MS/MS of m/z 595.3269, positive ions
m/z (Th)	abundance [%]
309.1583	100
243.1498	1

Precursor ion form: [2M+Na]+. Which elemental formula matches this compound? C17H22N2O2. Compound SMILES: Cc1cccc2c(CC(=O)NCC3CCCC3O)c[nH]c12. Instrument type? Bruker timsTOF Pro 2. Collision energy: 60 eV. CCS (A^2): 240.5.
